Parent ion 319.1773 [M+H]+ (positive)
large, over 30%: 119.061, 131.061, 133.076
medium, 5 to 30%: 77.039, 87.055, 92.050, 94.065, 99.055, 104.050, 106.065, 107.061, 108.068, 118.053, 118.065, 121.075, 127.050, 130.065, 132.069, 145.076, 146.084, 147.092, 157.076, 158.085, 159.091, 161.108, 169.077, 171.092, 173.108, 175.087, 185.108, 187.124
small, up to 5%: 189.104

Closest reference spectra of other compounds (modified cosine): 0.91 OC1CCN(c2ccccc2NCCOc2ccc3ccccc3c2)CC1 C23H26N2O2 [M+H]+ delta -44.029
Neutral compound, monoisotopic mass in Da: 318.1692
Candidate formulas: C13H23FN4O4 (-1.0 ppm), C16H22N4O3 (+2.6 ppm), C14H19FN8 (-5.2 ppm), C11H22F4N4O2 (+6.7 ppm), C13H23F5N2O (-9.5 ppm); 23 CHNOPSFCl formulas within 10 ppm
Neutral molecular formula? C16H22N4O3
Which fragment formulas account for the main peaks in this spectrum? 173.108 C11H13N2+, 146.084 C9H10N2+, 145.076 C9H9N2+, 133.076 C8H9N2+, 132.069 C8H8N2+, 131.061 C8H7N2+, 119.061 C7H7N2+, 92.050 C6H6N+
Can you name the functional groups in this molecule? amide; imide; alcohol; aniline nitrogen; urea; benzene ring; piperidine
Deduced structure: C1CC(O)CCN1c1ccccc1NCC(=O)N1CCNC1=O
Name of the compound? 1-(2-{[2-(4-hydroxypiperidin-1-yl)phenyl]amino}acetyl)imidazolidin-2-one
MS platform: Bruker timsTOF Pro 2
CE: 60 eV
CCS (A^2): 174.8
